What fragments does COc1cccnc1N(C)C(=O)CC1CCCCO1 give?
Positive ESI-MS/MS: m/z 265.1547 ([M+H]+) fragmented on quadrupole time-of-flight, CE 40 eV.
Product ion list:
strong (>30%): 124.0638 [C6H8N2O+] 139.0873 [C7H11N2O+]
medium (5-30%): 85.0654 [C5H9O+] 96.0450 [C5H6NO+]
weak (<5%): 81.0705 [C6H9+] 95.0373 [C5H5NO+] 123.0565 [C6H7N2O+]
Ion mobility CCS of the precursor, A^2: 158.7
